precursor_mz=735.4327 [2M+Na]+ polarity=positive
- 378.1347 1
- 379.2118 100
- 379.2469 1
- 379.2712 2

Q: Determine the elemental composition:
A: C20H28N4O2
Q: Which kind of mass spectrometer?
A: Bruker timsTOF Pro 2
Q: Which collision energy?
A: stepped 20/40/60 eV
Q: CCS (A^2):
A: 271.7
